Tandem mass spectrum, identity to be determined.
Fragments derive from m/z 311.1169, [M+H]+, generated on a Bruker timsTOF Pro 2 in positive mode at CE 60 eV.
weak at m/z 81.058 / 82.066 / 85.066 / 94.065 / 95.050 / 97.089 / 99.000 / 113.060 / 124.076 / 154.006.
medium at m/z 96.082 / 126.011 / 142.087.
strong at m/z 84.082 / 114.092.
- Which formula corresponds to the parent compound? C15H19ClN2O3
- Identity: 1-{2-[(4-chlorophenyl)carbamoyl]ethyl}-2-methylpyrrolidine-2-carboxylic acid
- Best-matching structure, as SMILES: CC1(C(=O)O)CCCN1CCC(=O)Nc1ccc(Cl)cc1
